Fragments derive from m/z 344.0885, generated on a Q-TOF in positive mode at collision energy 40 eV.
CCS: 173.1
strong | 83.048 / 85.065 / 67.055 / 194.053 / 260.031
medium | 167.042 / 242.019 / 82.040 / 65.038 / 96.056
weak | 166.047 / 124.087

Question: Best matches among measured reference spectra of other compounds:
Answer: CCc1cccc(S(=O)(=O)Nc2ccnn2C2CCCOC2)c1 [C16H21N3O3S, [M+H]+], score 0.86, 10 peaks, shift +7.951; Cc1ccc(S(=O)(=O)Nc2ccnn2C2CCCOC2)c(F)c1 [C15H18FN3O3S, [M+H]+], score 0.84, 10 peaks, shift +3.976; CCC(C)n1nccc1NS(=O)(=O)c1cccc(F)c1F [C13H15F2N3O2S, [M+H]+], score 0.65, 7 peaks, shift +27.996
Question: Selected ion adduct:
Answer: [M+H]+
Question: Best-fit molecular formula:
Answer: C14H15F2N3O3S
Question: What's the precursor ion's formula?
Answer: C14H16F2N3O3S+
Question: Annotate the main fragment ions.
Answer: 85.065 C5H9O+, 83.048 C5H7O+, 67.055 C5H7+
Question: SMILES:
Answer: O=S(=O)(Nc1ccnn1C1CCCOC1)c1cc(F)cc(F)c1
Question: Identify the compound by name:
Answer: 3,5-difluoro-N-[1-(oxan-3-yl)-1H-pyrazol-5-yl]benzene-1-sulfonamide
